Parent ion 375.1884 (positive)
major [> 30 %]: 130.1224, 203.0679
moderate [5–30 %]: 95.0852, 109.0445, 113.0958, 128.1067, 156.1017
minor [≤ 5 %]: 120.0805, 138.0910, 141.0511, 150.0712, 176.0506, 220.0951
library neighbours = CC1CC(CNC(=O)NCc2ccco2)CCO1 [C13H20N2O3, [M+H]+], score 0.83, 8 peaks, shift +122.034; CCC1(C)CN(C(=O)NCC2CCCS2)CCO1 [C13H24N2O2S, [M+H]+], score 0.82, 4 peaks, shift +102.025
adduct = [M+H]+
neutral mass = 374.1817
candidate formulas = C16H22N8O3 (-1.0 ppm), C16H27F5N2S (-1.0 ppm), C18H25F3N2O3 (-1.6 ppm), C13H31N2O8P (-1.8 ppm); 37 CHNOPSFCl formulas within 5 ppm
formula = C18H25F3N2O3
smiles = c1cc(COCC(F)(F)F)ccc1CNC(=O)NC(C)CC1CCOC1
instrument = Orbitrap ID-X
collision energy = 30% (normalized)
